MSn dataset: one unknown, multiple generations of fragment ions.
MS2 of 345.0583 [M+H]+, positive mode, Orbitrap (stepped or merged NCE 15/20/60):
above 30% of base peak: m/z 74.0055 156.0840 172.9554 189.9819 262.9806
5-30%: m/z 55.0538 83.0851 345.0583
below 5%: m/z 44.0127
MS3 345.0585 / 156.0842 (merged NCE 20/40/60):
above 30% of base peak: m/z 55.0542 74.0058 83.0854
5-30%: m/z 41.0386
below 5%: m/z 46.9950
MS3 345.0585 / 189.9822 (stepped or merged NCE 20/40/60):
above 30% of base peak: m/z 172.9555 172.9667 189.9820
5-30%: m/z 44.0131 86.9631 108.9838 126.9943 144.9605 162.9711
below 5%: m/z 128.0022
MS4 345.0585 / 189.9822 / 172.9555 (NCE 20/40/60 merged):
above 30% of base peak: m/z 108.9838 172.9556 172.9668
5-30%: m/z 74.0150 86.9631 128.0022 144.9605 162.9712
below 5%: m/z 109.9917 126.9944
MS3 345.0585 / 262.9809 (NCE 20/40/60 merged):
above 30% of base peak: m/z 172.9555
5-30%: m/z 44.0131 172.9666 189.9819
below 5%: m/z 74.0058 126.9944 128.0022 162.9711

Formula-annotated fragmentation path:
C15H19Cl2N2OS+, minus C7H5Cl2NO gives C8H14NS+
C15H19Cl2N2OS+, minus C8H13NS gives C7H6Cl2NO+, minus H3N gives C7H3Cl2O+
C15H19Cl2N2OS+, minus C6H10 gives C9H9Cl2N2OS+
Formula	C15H18Cl2N2OS
Smiles	CN(C(=S)NC(=O)c1ccc(Cl)cc1Cl)C1CCCCC1
